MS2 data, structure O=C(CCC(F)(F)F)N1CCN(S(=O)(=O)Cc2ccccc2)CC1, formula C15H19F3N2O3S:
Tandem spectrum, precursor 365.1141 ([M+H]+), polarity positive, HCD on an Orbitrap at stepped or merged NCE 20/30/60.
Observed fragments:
over 30%: [91.0538 [C7H7+]]
5 to 30%: [301.1523,209.0890,98.0598 [C5H8NO+]]
up to 5%: [287.1483,263.1503,221.1027,171.1124,81.0695]
